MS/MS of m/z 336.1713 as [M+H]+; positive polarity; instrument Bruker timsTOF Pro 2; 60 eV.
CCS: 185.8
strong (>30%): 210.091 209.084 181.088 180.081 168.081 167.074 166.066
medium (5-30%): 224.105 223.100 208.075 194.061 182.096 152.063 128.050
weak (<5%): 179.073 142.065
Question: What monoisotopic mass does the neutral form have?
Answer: 335.1634
Question: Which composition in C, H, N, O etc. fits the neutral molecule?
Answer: C20H21N3O2
Question: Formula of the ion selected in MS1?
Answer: C20H22N3O2+
Question: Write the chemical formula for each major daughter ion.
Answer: 210.091 C14H12NO+, 209.084 C14H11NO+, 180.081 C13H10N+, 168.081 C12H10N+, 167.074 C12H9N+
Question: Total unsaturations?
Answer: 12
Question: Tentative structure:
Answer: Cc1ccc(-c2cc(C(=O)N3CCN(C)CC3)c3ccccc3n2)o1
Question: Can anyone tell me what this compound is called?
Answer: 2-(5-methylfuran-2-yl)-4-(4-methylpiperazine-1-carbonyl)quinoline
